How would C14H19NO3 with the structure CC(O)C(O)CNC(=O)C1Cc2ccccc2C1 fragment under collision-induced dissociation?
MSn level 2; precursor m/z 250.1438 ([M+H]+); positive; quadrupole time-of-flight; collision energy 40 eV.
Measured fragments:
strong (>30%): 117.0705 [C9H9+]
medium (5-30%): 115.0548 [C9H7+] 91.0549 [C7H7+]
Ion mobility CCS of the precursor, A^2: 157.2
